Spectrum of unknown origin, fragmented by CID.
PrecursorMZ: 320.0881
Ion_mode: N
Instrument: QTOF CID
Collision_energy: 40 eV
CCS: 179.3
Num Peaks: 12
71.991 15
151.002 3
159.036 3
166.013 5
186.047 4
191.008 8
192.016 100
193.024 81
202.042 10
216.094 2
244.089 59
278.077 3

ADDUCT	[M-H]-
FORMULA	C15H16FN3O2S
SMILES	CC(=O)NC(C)(C)C(=O)Nc1nc(-c2ccc(F)cc2)cs1
